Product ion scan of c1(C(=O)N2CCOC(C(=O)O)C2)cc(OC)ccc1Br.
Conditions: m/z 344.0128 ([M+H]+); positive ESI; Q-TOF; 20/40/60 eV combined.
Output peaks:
+++ (30-100%)	212.9555 [C8H6BrO2+]
++ (5-30%)	78.0469 [C6H6+], 154.9502 [C6H4Br+], 169.9369 [C6H3BrO+], 184.9603 [C7H6BrO+], 344.0131 [C13H15BrNO5+]
+ (0-5%)	141.9424 [C5H3Br+], 298.0076 [C12H13BrNO3+]
CCS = 162.0
